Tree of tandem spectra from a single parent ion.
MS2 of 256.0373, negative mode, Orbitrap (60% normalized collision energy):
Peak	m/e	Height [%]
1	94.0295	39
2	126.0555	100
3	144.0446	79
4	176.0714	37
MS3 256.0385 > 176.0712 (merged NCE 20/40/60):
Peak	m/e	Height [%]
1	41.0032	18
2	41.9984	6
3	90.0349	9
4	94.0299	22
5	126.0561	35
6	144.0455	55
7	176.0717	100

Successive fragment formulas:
C11H11ClNO4- -(CHClO2)-> C10H10NO2-
1. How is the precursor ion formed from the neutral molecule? [M-H]-
2. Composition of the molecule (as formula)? C11H12ClNO4
3. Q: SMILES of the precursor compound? COC(C)C(=O)Nc1ccc(Cl)c(C(=O)O)c1
